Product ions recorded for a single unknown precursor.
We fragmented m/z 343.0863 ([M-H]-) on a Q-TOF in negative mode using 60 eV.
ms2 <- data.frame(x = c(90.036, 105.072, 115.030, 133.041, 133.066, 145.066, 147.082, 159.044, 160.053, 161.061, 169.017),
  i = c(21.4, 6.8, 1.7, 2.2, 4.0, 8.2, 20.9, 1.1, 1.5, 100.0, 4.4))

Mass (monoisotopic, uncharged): 344.0928. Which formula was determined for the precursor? C18H16ClN2O3-. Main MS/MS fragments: 161.061 C10H9O2-; 147.082 C10H11O-; 145.066 C10H9O-; 105.072 C8H9-; 90.036 C6H4N-. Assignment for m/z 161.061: C10H9O2-. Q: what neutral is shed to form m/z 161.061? C8H7ClN2O. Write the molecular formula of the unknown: C18H17ClN2O3. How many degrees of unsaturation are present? 11. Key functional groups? amide; benzene ring; aryl chloride. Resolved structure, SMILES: c1(C(N)=O)ccc(Cl)c(NC(=O)C2COc3cc(C)c(C)cc32)c1. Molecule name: N-(5-carbamoyl-2-chlorophenyl)-5,6-dimethyl-2,3-dihydro-1-benzofuran-3-carboxamide.
